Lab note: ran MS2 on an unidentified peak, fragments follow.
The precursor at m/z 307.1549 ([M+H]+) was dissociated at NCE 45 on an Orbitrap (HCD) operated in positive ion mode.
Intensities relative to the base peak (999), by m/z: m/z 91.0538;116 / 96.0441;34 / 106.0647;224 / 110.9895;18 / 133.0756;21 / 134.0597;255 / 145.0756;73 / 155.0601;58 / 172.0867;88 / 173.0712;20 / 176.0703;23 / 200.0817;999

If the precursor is [M+H]+, then M = 307.1549 - 1.0073 = 306.1476 Da.
13 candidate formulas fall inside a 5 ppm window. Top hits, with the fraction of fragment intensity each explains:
C8H16F2N10O -0.1 ppm, 98%
C10H22N6O3S +0.7 ppm, 72%
C10H19F5N4O -0.9 ppm, 52%
C18H18N4O -1.4 ppm, 98%
C10H20ClFN8 -2.4 ppm, 85%
Equal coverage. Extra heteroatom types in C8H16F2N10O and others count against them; C18H18N4O stands (-1.4 ppm, RDBE 12).
Breaking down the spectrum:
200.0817 C11H10N3O+, loss of C7H9N
172.0867 C10H10N3+, loss of C8H9NO
155.0601 C10H7N2+, loss of C8H12N2O
134.0597 C8H8NO+, loss of C10H11N3
106.0647 C7H8N+, loss of C11H11N3O
91.0538 C7H7+, loss of C11H12N4O
Spectrum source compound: CCc1c(C(=O)N(C)c2ccccc2)cnn1-c1ccccn1, C18H18N4O.
